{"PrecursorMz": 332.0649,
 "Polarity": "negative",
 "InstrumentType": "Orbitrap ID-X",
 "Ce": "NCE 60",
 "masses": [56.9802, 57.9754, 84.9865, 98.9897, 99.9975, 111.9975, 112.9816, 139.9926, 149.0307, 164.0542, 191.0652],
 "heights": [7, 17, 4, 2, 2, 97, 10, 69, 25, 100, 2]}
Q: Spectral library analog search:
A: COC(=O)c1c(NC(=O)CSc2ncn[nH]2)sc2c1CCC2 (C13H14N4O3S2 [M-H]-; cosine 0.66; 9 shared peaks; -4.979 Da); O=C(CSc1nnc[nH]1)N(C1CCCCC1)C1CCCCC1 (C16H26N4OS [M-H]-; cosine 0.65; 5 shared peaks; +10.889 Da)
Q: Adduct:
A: [M-H]-
Q: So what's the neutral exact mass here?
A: 333.0718
Q: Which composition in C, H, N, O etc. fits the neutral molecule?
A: C14H15N5OS2
Q: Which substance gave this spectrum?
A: N-(3-cyano-6-methyl-4,5,6,7-tetrahydro-1-benzothiophen-2-yl)-2-(4H-1,2,4-triazol-3-ylsulfanyl)acetamide
Q: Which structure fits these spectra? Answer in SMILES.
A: CC1CCc2c(sc(NC(=O)CSc3ncn[nH]3)c2C#N)C1
